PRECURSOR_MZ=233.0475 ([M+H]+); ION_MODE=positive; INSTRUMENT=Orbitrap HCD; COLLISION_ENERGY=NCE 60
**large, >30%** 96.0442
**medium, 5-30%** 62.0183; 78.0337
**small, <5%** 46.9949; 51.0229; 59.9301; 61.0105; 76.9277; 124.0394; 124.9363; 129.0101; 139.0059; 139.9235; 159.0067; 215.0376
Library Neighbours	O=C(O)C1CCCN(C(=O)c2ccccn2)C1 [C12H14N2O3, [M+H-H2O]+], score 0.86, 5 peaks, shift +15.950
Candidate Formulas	C7H14F2O2S2 (-0.5 ppm), C12H9ClN2O (-0.5 ppm), C5H8F4N4S (-1.5 ppm), C4H11Cl2FN6 (-1.7 ppm); 11 CHNOPSFCl formulas within 5 ppm
Formula	C12H9ClN2O
Fragments	78.0337 C5H4N+
Class	Benzenoids > Benzene and substituted derivatives > Anilides
Name	2-picolinic-acid 3-chloroaniline
Smiles	O=C(Nc1cccc(Cl)c1)c1ccccn1
